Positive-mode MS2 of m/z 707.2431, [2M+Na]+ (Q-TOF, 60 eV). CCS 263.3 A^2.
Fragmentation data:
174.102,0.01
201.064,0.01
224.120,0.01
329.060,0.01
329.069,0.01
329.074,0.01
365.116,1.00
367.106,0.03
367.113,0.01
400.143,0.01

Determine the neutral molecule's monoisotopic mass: 342.1263. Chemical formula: C16H18N6OS. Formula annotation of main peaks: 365.116 C16H18N6NaOS+. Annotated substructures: amide, tertiary amine, aniline nitrogen, nitrile, benzene ring. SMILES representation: N#Cc1ccc(N2CCCN(CC(=O)Nc3nncs3)CC2)cc1. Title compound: 2-[4-(4-cyanophenyl)-1,4-diazepan-1-yl]-N-(1,3,4-thiadiazol-2-yl)acetamide.
